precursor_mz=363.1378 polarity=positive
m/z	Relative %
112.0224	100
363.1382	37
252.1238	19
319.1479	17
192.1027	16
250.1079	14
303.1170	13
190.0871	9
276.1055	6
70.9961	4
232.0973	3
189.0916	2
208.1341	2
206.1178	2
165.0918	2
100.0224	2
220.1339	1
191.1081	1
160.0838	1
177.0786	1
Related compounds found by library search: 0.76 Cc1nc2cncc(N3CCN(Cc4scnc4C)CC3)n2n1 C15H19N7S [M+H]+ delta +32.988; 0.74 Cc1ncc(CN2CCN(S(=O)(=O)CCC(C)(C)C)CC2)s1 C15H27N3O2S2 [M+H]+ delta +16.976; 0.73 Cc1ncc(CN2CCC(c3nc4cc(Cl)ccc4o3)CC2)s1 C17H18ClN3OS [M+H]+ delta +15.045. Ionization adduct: [M+H]+. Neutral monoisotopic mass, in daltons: 362.1300. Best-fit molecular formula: C18H22N2O4S. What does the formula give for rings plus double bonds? 9. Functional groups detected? carboxylic acid, methoxy, tertiary amine, benzene ring, thiazole. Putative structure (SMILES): COc1cc2c(cc1OC)C(CC(=O)O)N(Cc1cnc(C)s1)CC2. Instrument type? Bruker timsTOF Pro 2. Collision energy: stepped 20/40/60 eV. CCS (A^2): 187.2.
